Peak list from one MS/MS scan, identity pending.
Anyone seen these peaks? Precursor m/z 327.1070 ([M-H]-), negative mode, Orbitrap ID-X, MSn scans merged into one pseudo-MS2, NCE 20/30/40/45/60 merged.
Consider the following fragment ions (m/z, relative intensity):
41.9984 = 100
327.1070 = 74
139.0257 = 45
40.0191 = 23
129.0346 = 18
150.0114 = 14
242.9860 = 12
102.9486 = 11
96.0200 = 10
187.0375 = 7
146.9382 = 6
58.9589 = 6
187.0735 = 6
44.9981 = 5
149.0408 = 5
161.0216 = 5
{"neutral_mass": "328.1147", "diagnostic_ions": "41.9984 = cyanate", "formula": "C14H15F3N4O2", "groups": "amide; benzene ring; trifluoromethyl", "name": "2-methyl-N-[(5-oxo-4,5-dihydro-1H-1,2,4-triazol-3-yl)methyl]-2-[3-(trifluoromethyl)phenyl]propanamide", "smiles": "CC(C)(C(=O)NCc1n[nH]c(=O)[nH]1)c1cccc(C(F)(F)F)c1"}
